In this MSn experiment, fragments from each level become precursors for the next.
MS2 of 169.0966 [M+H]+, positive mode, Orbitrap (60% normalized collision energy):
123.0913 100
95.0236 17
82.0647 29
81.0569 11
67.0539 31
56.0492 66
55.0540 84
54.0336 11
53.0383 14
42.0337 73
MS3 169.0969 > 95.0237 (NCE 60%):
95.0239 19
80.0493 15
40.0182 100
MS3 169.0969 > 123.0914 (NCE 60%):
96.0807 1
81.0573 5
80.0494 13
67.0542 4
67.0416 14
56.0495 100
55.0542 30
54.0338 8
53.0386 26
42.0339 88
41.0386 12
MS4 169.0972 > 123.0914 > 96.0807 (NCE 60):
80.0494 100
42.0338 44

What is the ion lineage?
C8H13N2O2+ -(CH2O2)-> C7H11N2+ -(CHN)-> C6H10N+
Question: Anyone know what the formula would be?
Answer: C8H12N2O2
Question: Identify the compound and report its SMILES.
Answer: Cc1nn(CC(=O)O)c(C)c1C
